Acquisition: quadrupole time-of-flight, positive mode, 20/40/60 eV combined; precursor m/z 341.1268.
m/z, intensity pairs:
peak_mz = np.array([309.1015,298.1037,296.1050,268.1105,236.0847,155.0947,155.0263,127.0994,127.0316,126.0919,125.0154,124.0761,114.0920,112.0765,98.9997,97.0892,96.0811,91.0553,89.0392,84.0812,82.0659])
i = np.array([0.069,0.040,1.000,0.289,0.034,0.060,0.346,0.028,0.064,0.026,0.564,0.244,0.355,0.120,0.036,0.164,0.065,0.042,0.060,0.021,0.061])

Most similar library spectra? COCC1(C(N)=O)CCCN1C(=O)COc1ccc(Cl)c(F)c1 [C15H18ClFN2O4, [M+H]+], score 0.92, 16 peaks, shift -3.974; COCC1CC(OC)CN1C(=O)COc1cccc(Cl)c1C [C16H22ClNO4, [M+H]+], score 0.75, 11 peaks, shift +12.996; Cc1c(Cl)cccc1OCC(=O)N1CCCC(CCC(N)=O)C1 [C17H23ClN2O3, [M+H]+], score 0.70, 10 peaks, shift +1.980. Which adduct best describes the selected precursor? [M+H]+. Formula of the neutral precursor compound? C16H21ClN2O4. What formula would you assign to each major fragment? 296.1050 C15H19ClNO3+; 125.0154 C7H6Cl+; 114.0920 C6H12NO+. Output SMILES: COCC1(C(N)=O)CCCN1C(=O)COc1ccc(Cl)cc1C.
